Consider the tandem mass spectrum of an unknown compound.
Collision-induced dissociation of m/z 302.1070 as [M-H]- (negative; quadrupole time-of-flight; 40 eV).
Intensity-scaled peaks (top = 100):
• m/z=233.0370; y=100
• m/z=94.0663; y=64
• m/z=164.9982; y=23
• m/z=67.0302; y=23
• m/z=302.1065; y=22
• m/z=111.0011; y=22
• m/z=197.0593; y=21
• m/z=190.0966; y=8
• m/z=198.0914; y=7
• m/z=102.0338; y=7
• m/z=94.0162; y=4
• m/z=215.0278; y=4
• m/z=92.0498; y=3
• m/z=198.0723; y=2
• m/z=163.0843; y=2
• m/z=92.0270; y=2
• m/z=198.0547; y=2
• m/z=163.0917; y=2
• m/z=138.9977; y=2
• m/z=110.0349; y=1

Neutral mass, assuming [M-H]-: 302.1070 + 1.0073 = 303.1143 Da.
At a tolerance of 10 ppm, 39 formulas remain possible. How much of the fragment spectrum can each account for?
C16H18ClN3O +1.4 ppm, 98%
C14H17N5OS -3.6 ppm, 92%
C15H23Cl2NO -4.6 ppm, 71%
C17H13N5O +7.5 ppm, 81%
Checked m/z 164.9982 again - fits C8H4ClNO- under C16H18ClN3O, nothing fits under C14H17N5OS.
Final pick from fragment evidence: C16H18ClN3O, at +1.4 ppm, RDBE 9.
Major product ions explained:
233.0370 C11H8ClN3O-, loss of C5H9
164.9982 C8H4ClNO-, loss of C8H13N2
111.0011 C6H4Cl-, loss of C10H13N3O
94.0663 C6H8N-, loss of C10H9ClN2O
67.0302 C3H3N2-, loss of C13H14ClNO
Possible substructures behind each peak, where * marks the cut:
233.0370 *C(NC(=O)c1cc[nH]n1)c1cccc(Cl)c1
164.9982 *C(=O)NC(*)c1cccc(Cl)c1
111.0011 *c1cccc(Cl)c1
94.0663 *NC(*)C1CCCC1
Our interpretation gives N-[(3-chlorophenyl)(cyclopentyl)methyl]-1H-pyrazole-3-carboxamide (C16H18ClN3O): O=C(NC(c1cccc(Cl)c1)C1CCCC1)c1cc[nH]n1
